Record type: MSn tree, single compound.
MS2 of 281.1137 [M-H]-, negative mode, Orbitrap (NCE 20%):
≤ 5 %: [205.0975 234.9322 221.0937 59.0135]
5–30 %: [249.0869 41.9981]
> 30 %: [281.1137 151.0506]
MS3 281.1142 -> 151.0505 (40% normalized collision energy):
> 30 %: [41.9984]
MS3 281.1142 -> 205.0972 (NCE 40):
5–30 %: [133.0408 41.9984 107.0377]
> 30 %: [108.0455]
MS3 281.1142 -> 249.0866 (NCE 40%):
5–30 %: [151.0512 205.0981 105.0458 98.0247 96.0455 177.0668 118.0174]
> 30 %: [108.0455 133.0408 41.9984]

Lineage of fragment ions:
C13H17N2O5- -(C6H10O3)-> C7H7N2O2-
C13H17N2O5- -(C2H4O3)-> C11H13N2O2-
C13H17N2O5- -(CH4O)-> C12H13N2O4-
- Which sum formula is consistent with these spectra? C13H18N2O5
- Connectivity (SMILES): COCC(C)(CC(=O)O)NC(=O)c1ccc(=O)n(C)c1
